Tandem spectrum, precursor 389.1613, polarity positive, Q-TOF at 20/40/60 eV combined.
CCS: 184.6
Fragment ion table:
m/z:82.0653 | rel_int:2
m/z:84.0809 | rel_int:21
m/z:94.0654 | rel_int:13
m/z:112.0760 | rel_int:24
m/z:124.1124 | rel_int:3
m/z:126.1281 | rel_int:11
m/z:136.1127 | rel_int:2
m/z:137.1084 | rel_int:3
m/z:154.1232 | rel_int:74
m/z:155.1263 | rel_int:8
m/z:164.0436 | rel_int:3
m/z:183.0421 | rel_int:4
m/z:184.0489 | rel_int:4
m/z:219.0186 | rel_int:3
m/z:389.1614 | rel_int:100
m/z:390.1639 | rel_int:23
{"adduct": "[M+H]+", "formula": "C19H24ClF3N2O", "fragments": "154.1232 C9H16NO+; 112.0760 C6H10NO+; 84.0809 C5H10N+", "diagnostic_ions": "84.0809 = tetrahydropyridinium (piperidine type)", "smiles": "CC(C)N1CCC(C(=O)NC2(c3cc(C(F)(F)F)ccc3Cl)CC2)CC1"}
